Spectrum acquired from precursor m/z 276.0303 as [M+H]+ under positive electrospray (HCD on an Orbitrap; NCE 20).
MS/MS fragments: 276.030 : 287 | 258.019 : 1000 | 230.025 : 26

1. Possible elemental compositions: C13H6FNO5 (+0.1 ppm), C11H8F3NO2S (+0.9 ppm), C9H11ClN3O3P (+1.3 ppm), C14H10FNS2 (-3.1 ppm); 20 CHNOPSFCl formulas within 5 ppm
2. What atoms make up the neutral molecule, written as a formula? C11H8F3NO2S
3. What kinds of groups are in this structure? carboxylic acid; benzene ring; thiazole; trifluoromethyl
4. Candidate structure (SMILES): O=C(O)CCc1nc2cc(C(F)(F)F)ccc2s1
